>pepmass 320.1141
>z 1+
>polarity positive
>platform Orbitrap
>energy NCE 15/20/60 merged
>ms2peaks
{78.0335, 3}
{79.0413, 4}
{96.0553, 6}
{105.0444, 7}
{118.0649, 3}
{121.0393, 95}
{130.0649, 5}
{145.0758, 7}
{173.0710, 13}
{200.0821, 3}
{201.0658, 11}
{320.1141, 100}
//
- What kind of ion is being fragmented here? [M+H]+
- Predicted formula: C17H13N5O2
- Connectivity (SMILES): Cc1c[nH]c(=O)n1-c1ccc(-c2nc(-c3cccnc3)no2)cc1
